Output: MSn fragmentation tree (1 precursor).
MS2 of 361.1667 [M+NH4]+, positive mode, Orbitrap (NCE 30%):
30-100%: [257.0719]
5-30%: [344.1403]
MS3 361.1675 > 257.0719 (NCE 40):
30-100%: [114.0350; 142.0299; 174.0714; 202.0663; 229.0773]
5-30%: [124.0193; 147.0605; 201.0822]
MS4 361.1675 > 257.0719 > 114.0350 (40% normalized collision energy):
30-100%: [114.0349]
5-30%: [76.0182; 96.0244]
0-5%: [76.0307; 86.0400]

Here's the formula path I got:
C18H22FN4O3+ -(C4H12N2O)-> C14H10FN2O2+
Formula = C18H18FN3O3
Smiles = Fc1ccc(C(=O)Nc2ccc(C)c(C(=O)N3CCOCC3)c2)nc1
Name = 5-fluoro-N-[4-methyl-3-(morpholine-4-carbonyl)phenyl]pyridine-2-carboxamide
